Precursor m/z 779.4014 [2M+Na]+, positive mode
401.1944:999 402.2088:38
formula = C22H26N4O2
precursor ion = C44H52N8NaO4+
instrument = Bruker timsTOF Pro 2
collision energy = 40 eV
ccs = 280.4
